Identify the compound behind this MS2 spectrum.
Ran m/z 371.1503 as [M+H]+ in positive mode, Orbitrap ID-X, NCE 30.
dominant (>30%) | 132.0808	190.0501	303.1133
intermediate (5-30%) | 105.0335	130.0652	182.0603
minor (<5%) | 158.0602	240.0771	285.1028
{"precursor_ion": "C22H19N4O2+", "fragments": "303.1133 C19H15N2O2+; 285.1028 C19H13N2O+; 158.0602 C10H8NO+; 132.0808 C9H10N+; 130.0652 C9H8N+", "formula": "C22H18N4O2", "groups": "amide; benzene ring; pyrazole", "smiles": "O=C(c1coc(-c2ccccc2)n1)N1CC(n2cccn2)Cc2ccccc21"}
